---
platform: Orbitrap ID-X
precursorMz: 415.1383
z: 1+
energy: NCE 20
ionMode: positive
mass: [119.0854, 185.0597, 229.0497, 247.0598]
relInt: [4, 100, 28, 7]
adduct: [M+H]+
formula: C22H22O8
precursor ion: C22H23O8+
smiles: COc1cc(C2c3cc4c(cc3C(O)C3COC(=O)C23)OCO4)cc(OC)c1OC
name: (-)-epipodophyllotoxin
reported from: Sinopodophyllum hexandrum, Podophyllum peltatum and 37 more
